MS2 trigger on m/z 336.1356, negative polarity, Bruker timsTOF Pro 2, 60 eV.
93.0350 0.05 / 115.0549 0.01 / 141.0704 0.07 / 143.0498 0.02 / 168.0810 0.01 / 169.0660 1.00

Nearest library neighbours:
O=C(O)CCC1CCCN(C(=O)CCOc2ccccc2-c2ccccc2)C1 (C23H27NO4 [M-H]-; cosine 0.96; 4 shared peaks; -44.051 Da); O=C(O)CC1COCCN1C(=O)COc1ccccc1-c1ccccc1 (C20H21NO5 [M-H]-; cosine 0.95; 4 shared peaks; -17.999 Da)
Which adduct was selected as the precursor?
[M-H]-
What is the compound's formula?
C19H19N3O3
Annotate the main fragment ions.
169.0660 C12H9O-; 141.0704 C11H9-; 93.0350 C6H5O-
Structure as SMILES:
Cc1noc(CNC(=O)C(C)Oc2ccc(-c3ccccc3)cc2)n1
